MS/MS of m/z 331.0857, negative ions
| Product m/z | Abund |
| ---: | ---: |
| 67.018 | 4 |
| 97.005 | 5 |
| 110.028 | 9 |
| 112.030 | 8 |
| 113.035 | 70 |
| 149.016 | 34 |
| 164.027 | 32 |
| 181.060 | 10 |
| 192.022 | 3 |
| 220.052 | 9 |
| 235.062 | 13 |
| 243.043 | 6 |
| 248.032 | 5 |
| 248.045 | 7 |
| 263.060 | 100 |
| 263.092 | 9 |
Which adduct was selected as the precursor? [M-H]-. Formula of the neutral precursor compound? C17H17ClN2O3. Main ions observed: 235.062 C12H12ClN2O-; 181.060 C8H9N2O3-; 164.027 C9H7ClN-; 149.016 C9H6Cl-; 113.035 C4H5N2O2-. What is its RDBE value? 10. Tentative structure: CC(NC(=O)c1ccco1)C(=O)NC1CCc2c(Cl)cccc21. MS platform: Bruker timsTOF Pro 2. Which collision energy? 40 eV. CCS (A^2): 180.1.
